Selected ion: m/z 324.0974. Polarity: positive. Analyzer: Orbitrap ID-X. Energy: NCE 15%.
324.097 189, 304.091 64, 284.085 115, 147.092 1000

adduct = [M+H]+
neutral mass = 323.0904
formula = C15H15F2N3OS
smiles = Cc1ccnc(C(NC(=O)c2ccsc2C(F)F)C2CC2)n1
